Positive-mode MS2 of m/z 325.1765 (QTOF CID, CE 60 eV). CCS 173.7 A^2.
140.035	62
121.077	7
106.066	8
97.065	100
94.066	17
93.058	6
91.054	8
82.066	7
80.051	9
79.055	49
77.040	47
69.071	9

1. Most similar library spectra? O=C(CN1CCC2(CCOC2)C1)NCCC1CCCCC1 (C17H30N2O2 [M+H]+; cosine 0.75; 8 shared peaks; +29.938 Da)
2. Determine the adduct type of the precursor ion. [M+H]+
3. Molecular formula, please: C16H24N2O5
4. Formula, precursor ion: C16H25N2O5+
5. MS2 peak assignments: 140.035 C6H6NO3+; 97.065 C6H9O+; 79.055 C6H7+
6. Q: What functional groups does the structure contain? amide; methoxy; morpholine
7. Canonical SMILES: CC1(C)CN(C(=O)c2cc(COC)on2)CC2(CCCOC2)O1
